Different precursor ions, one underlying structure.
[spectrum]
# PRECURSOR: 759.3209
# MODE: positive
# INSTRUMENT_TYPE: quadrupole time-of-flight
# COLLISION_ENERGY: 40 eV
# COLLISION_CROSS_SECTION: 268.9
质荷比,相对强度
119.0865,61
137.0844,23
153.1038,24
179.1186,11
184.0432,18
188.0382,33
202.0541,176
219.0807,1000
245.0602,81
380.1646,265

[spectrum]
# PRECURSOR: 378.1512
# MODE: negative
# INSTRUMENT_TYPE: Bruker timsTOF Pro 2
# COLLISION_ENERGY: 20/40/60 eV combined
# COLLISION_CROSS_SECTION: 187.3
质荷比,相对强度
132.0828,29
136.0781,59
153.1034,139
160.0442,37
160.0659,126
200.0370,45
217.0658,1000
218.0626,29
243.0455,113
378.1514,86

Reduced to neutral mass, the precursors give 379.1568 from 759.3209 as [2M+H]+; 379.1585 from 378.1512 as [M-H]-.
Q: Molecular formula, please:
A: C18H25N3O4S
Q: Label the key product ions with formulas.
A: from the [M-H]- precursor, 160.0442 C6H10NO2S-, 153.1034 C8H13N2O-, 136.0781 C8H10NO-
Q: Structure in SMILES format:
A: CCc1cccc(CNC(=O)N2CC3(C2)C(C(=O)NC)CCS3(=O)=O)c1
